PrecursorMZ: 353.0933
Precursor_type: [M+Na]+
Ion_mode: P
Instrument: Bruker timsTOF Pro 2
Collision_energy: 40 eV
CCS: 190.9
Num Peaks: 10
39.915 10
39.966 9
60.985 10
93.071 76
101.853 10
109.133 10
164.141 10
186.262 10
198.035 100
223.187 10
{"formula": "C17H18N2O3S", "groups": "carboxylic acid; amide; benzene ring; thiazole", "smiles": "Cc1ccccc1-c1nc(C(=O)NC2(C(=O)O)CCCC2)cs1"}
